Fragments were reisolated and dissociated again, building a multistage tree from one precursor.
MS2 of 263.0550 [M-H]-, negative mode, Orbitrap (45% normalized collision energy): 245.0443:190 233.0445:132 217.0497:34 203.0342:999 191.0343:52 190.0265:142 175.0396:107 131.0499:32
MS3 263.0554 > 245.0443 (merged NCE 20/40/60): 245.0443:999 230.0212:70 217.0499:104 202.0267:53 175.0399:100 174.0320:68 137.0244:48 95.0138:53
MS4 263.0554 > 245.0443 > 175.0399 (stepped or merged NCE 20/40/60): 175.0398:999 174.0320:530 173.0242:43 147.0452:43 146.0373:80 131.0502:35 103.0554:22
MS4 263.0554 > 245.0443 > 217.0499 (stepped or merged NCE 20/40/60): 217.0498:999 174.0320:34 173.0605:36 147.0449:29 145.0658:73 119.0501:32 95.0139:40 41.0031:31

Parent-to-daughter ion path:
C13H11O6- -(H2O)-> C13H9O5- -(C3H2O2)-> C10H7O3-
C13H11O6- -(H2O)-> C13H9O5- -(CO)-> C12H9O4-
- What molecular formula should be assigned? C13H12O6
- Biosynthetic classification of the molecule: Polyketides > Chromanes > Chromones
- Translate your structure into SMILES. c12cc(O)c(O)cc1c(=O)c1c(o2)CC(C)(O)OC1
- What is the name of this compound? Penialidin F
- Found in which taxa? Penicillium simplicissimum, Penicillium janthinellum, among others
